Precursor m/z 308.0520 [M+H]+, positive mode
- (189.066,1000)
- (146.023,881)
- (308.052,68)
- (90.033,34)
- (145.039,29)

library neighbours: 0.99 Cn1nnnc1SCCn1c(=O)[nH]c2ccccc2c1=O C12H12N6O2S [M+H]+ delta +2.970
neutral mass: 307.0449
formula: C13H13N3O2S2
fragments: 189.066 C10H9N2O2+; 146.023 C8H4NO2+
smiles: c12ccccc1c(=O)n(CCSC1=NCCS1)c(=O)[nH]2
instrument: Orbitrap ID-X
collision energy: NCE 15/20/60 merged
